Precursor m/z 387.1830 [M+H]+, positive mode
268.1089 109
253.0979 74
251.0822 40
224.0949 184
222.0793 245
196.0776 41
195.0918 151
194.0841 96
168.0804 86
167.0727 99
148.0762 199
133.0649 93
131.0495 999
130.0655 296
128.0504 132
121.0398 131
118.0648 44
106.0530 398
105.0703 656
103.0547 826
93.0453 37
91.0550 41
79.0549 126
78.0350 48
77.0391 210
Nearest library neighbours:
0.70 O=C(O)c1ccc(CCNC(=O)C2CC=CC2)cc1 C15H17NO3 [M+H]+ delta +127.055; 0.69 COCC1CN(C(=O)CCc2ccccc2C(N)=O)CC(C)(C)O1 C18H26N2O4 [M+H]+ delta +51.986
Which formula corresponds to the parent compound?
C23H22N4O2
Major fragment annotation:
131.0495 C9H7O+; 130.0655 C9H8N+; 106.0530 C6H6N2+; 105.0703 C8H9+; 103.0547 C8H7+
Calc. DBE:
15
Assigned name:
3-(2-{[5-(2,3-dihydro-1H-indole-1-carbonyl)pyridin-2-yl]amino}ethyl)benzamide
Top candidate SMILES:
NC(=O)c1cccc(CCNc2ccc(C(=O)N3CCc4ccccc43)cn2)c1
Instrument:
Bruker timsTOF Pro 2
Energy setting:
60 eV
Collision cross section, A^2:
189.6
